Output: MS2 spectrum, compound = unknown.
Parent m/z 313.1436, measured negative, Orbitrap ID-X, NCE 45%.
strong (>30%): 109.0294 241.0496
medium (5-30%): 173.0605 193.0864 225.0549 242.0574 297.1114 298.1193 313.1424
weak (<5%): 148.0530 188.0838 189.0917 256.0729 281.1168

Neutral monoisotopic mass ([M-H]-): 313.1436 + 1.0073 = 314.1509 Da
Considering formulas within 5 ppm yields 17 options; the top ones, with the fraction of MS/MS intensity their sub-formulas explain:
C14H23ClN4O2 -0.2 ppm, 97%
C13H23N4O3P +0.3 ppm, 99%
C9H20F2N6O4 -1.7 ppm, 75%
C17H24F2OS -2.3 ppm, 78%
C19H22O4 -3.0 ppm, 100%
The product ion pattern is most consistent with C19H22O4 (mass error -3.0 ppm, RDBE 9).
Given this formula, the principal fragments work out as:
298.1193 C18H18O4-, loss of a methyl radical (CH3)
297.1114 C18H17O4-, loss of CH4
281.1168 C18H17O3-, loss of methanol (CH4O)
242.0574 C14H10O4-, loss of C5H11
241.0496 C14H9O4-, loss of C5H12
225.0549 C14H9O3-, loss of C5H12O
109.0294 C6H5O2-, loss of C13H16O2
Portions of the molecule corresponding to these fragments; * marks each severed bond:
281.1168 *c1cc2c(cc1O)C(c1ccc(O)c(O)c1)C(C)C(C)C2
242.0574 *c1cc(OC)c(O)cc1C(*)c1ccc(O)c(O)c1
241.0496 *c1cc(OC)c(O)cc1C(*)c1ccc(O)c(O)c1
109.0294 *c1ccc(O)c(O)c1
Compound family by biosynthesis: Shikimates and Phenylpropanoids > Lignans > Arylnaphthalene and aryltetralin lignans
Thus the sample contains (+)-(7'S,8S,8'S)-3',4,4'-trihydroxy-5-methoxy-2,7'-cyclolignan (C19H22O4), drawn as COc1cc2c(cc1O)C(c1ccc(O)c(O)c1)C(C)C(C)C2.
